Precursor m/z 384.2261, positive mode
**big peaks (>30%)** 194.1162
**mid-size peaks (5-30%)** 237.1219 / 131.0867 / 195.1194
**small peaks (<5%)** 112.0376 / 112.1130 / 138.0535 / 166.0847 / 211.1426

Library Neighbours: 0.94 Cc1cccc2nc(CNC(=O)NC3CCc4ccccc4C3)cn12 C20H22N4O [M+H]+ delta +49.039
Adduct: [M+H]+
Formula: C20H28F3N3O
Precursor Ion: C20H29F3N3O+
Fragments: 237.1219 C10H16F3N2O+; 194.1162 C9H15F3N+
Smiles: CC1(NC(=O)NCCC2CCN(CC(F)(F)F)CC2)Cc2ccccc2C1
Instrument: Bruker timsTOF Pro 2
Collision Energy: 40 eV
Ccs: 181.6
